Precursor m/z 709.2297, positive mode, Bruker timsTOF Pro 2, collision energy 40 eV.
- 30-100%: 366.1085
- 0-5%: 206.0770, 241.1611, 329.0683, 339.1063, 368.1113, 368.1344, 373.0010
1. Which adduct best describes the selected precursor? [2M+Na]+
2. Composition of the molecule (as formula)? C15H14FN7O2
3. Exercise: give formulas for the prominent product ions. 366.1085 C15H14FN7NaO2+
